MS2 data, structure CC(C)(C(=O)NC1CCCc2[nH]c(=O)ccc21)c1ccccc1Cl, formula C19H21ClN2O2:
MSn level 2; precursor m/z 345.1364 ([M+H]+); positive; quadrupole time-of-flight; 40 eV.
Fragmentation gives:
strong (>30%): 148.0764
medium (5-30%): 103.0553 130.0657 131.0499 198.0686
weak (<5%): 86.0610 120.0823 125.0161 153.0470
CCS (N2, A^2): 181.3
